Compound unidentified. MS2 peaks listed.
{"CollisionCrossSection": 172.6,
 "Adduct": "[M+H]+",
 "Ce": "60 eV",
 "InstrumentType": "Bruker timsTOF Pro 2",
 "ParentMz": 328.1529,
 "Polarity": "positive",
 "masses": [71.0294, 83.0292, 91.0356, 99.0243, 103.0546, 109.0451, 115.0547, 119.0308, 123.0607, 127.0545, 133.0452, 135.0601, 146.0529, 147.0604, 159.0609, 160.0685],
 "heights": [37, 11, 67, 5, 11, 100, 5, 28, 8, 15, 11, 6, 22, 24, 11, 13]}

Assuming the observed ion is [M+H]+, M is 328.1529 - 1.0073 = 327.1456 Da.
formula_candidates=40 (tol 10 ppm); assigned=C17H20F3NO2; error=+3.1 ppm; rdbe=7
Fragment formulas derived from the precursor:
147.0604 C10H8F+, loss of C7H13F2NO2
146.0529 C10H7F+, loss of C7H14F2NO2
127.0545 C10H7+, loss of C7H14F3NO2
119.0308 C5H5F2O+, loss of C12H16FNO
109.0451 C7H6F+, loss of C10H15F2NO2; fluorobenzyl
91.0356 C4H5F2+, loss of C13H16FNO2
71.0294 C4H4F+, loss of C13H17F2NO2
Identified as c1c(F)cccc1C1(CNC(=O)C2CC2C(F)F)CCOCC1 (molecular formula C17H20F3NO2).
